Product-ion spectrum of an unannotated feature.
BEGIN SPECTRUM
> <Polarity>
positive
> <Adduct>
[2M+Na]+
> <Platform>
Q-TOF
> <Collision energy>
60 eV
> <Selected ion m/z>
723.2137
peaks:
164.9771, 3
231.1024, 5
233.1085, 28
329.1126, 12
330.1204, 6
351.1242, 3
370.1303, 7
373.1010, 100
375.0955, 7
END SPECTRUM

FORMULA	C17H22N2O2S2
GROUPS	carboxylic acid, tertiary amine, piperidine, thiophene, thiazole
SMILES	CC(C)c1csc(C2CCCN(Cc3ccsc3C(=O)O)C2)n1
NAME	3-({3-[4-(propan-2-yl)-1,3-thiazol-2-yl]piperidin-1-yl}methyl)thiophene-2-carboxylic acid
